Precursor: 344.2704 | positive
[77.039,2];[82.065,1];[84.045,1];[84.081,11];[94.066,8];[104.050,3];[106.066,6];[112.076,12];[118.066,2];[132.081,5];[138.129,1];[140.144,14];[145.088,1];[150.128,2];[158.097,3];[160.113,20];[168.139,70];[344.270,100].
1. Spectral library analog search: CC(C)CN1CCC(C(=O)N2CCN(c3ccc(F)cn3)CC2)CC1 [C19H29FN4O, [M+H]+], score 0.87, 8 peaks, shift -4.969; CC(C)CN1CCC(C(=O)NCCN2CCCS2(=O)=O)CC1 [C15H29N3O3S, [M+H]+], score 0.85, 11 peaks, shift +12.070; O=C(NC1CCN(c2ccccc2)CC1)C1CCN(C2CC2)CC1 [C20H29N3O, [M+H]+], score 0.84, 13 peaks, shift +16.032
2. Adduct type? [M+H]+
3. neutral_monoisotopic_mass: 343.2624
4. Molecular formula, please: C21H33N3O
5. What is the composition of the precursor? C21H34N3O+
6. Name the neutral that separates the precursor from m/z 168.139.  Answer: C11H16N2
7. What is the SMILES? CC(C)CN1CCC(C(=O)NC2CCN(c3ccccc3)CC2)CC1
8. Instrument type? Bruker timsTOF Pro 2
9. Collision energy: stepped 20/40/60 eV
10. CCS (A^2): 196.4
